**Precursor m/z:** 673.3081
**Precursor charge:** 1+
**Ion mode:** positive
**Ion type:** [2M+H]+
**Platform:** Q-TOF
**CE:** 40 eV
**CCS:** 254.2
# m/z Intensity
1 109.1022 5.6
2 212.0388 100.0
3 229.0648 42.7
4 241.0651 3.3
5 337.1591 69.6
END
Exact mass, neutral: 336.1508
Assigned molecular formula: C17H24N2O3S
Q: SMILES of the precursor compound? O=C(NC1CC12CCCCC2)c1ccc(C)c(NS(C)(=O)=O)c1
